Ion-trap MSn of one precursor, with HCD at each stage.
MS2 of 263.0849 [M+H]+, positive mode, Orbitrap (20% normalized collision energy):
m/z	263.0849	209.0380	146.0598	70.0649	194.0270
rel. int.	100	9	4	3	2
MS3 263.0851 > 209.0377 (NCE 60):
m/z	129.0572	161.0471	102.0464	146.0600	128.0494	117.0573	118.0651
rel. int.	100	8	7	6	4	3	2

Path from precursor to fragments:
C13H15N2O2S+ -(C4H6)-> C9H9N2O2S+
FORMULA: C13H14N2O2S
SMILES: O=S(=O)(NCC1CC1)c1ccc2ncccc2c1
